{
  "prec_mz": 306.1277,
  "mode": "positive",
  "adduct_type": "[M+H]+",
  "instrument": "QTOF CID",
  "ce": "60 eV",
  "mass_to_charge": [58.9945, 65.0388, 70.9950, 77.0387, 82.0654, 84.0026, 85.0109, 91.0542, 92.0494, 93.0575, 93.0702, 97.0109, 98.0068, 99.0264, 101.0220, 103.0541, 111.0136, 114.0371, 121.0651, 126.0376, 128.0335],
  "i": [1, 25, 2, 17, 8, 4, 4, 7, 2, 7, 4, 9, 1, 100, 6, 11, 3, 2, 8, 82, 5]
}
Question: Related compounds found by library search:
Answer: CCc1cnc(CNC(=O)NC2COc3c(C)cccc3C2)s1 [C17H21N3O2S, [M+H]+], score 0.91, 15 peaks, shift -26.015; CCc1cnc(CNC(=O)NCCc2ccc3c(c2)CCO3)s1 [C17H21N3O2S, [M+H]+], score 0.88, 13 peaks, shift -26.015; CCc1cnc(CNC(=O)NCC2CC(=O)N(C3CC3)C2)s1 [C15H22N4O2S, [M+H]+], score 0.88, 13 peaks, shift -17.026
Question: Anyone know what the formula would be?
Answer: C15H19N3O2S
Question: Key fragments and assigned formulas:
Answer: 126.0376 C6H8NS+; 121.0651 C8H9O+; 103.0541 C8H7+; 97.0109 C5H5S+; 93.0702 C7H9+; 91.0542 C7H7+; 77.0387 C6H5+; 65.0388 C5H5+
Question: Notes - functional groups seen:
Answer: phenol; urea; benzene ring; thiazole
Question: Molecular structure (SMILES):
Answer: CCc1cnc(CNC(=O)NCCc2ccc(O)cc2)s1
Question: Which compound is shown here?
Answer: 3-[(5-ethyl-1,3-thiazol-2-yl)methyl]-1-[2-(4-hydroxyphenyl)ethyl]urea
